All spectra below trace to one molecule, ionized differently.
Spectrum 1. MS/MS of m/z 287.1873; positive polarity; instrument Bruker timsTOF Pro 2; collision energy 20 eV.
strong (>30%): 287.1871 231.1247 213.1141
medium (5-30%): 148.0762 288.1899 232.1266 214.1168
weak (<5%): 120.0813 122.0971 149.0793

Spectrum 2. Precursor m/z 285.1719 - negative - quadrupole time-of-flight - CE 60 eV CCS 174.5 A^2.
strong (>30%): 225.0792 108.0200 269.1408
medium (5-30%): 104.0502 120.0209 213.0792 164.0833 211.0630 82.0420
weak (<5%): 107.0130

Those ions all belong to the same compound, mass 286.1800 from 287.1873 as [M+H]+, 286.1792 from 285.1719 as [M-H]-.
1. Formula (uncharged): C16H22N4O
2. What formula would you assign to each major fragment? from the [M+H]+ precursor, 231.1247 C12H15N4O+; 213.1141 C12H13N4+; 148.0762 C9H10NO+
3. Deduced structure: CC(C)Cn1nccc1NC(=O)c1cccc(N(C)C)c1
